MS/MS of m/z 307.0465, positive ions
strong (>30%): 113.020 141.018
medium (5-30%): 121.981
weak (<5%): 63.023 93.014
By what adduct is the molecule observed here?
[M+H]+
Formula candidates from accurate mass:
C13H8F2N4OS (+1.7 ppm), C14H11ClN2O4 (-4.9 ppm), C15H9ClF2N2O (+6.8 ppm), C10H14F4O2S2 (+6.8 ppm), C12H10N4O4S (-10.0 ppm); 74 CHNOPSFCl formulas within 10 ppm
Elemental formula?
C13H8F2N4OS
Unsaturation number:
11
Annotation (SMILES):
N#Cc1c(NC(=O)c2cccc(F)c2F)nc2n1CCS2
Instrument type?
Bruker timsTOF Pro 2
CE:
60 eV
CCS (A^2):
166.6
